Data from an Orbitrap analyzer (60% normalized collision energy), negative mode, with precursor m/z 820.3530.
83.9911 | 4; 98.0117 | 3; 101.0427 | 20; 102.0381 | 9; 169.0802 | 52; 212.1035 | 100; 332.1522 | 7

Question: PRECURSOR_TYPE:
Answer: [M+HCOO]-
Question: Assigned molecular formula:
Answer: C40H53N7O5S2
Question: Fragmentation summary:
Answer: 212.1035 C9H14N3O3-; 169.0802 C8H13N2S-; 83.9911 C3H2NS-
Question: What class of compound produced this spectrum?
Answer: Carboxylic acids and derivatives / Amino acids, peptides, and analogues
Question: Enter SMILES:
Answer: CC(C)c1nc(CN(C)C(=O)NC(CCN2CCOCC2)C(=O)NC(CCC(Cc2ccccc2)NC(=O)OCc2cncs2)Cc2ccccc2)cs1
Question: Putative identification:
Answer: Cobicistat
